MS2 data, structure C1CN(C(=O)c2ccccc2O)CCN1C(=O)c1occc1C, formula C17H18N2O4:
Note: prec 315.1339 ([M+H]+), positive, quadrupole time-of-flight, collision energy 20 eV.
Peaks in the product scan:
- large, > 30 %: 195.1133 [C10H15N2O2+], 121.0286 [C7H5O2+]
- medium, 5–30 %: 315.1338 [C17H19N2O4+], 109.0286 [C6H5O2+]
- small, ≤ 5 %: 152.0710 [C8H10NO2+]
